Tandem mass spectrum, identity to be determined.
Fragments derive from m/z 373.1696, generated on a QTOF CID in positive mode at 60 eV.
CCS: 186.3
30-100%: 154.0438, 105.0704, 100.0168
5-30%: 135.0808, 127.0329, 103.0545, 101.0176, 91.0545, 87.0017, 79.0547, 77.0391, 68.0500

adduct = [M+H]+
formula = C19H24N4O2S
smiles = O=C(COc1cc(C)cc(C)c1)N1CCN(c2nc(C3CC3)ns2)CC1
